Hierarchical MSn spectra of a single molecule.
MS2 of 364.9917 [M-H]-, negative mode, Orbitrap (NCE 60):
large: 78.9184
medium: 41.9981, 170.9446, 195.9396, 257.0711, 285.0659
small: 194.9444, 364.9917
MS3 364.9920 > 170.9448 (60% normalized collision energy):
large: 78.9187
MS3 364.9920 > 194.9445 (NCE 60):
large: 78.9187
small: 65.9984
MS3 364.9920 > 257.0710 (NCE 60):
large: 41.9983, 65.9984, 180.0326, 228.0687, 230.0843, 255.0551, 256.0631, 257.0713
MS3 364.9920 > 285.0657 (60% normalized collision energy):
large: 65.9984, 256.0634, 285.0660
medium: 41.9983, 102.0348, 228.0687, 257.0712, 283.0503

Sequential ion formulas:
C18H10BrN2O2- -(C12H6N2O)-> C6H4BrO-
C18H10BrN2O2- -(CHBrO)-> C17H9N2O-
C18H10BrN2O2- -(BrH)-> C18H9N2O2-
Which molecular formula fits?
C18H11BrN2O2
Chemotaxonomic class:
Pyridines and derivatives / Phenylpyridines
SMILES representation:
N#Cc1c(-c2ccccc2)cc(-c2cc(Br)ccc2O)[nH]c1=O
Compound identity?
TCS PIM-1 1
